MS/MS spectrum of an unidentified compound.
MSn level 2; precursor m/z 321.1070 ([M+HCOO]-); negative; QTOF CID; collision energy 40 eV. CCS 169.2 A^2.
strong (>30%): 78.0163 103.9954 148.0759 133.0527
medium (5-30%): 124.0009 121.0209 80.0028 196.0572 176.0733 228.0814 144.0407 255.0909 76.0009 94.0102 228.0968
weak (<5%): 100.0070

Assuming [M+HCOO]-, what neutral mass results? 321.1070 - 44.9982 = 276.1088 Da.
Taking C12H15F3N2O2 from the 24 candidates at 10 ppm (+0.9 ppm error, RDBE 5).
Diagnostic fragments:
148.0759 C9H10NO-, loss of C4H6F3NO3
124.0009 C3HF3NO-, loss of C10H15NO3
103.9954 C3F2NO-, loss of C10H16FNO3
78.0163 C2H2F2N-, loss of C11H14FNO4
76.0009 C2F2N-, loss of C11H16FNO4
Identification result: 1-{[2-(methoxymethyl)phenyl]methyl}-3-(2,2,2-trifluoroethyl)urea (C12H15F3N2O2) with SMILES COCc1ccccc1CNC(=O)NCC(F)(F)F.
